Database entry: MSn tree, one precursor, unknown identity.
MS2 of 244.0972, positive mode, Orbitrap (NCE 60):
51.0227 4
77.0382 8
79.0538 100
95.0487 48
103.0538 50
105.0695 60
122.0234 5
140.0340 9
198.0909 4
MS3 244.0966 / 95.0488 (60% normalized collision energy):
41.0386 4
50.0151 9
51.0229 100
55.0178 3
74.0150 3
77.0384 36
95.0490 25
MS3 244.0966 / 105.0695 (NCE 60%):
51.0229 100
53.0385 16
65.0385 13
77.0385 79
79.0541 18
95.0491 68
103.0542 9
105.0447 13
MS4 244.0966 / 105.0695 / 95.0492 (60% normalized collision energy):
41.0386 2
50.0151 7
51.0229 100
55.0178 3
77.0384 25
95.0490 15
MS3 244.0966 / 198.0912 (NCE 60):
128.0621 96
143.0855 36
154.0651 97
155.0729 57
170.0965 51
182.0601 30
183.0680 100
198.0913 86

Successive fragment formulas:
C14H14NO3+, minus C6H5NO3 gives C8H9+
C14H14NO3+, minus CH2O2 gives C13H12NO+
ADDUCT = [M+H]+
FORMULA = C14H13NO3
SMILES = c1cc(=O)n(-c2ccc(C)c(C)c2)cc1C(=O)O
